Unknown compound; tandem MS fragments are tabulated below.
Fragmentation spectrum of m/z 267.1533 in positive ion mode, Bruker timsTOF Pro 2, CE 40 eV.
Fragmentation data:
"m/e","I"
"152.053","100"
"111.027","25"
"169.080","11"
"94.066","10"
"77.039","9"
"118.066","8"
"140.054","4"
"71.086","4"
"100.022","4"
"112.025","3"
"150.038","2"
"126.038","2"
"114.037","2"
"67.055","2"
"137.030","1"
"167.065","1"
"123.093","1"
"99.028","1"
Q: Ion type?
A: [M+H]+
Q: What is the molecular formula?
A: C14H22N2OS
Q: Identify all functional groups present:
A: amide; pyrrolidine; thiazole
Q: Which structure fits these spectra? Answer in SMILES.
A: CCC(CC)C(=O)N1CCCC1c1csc(C)n1
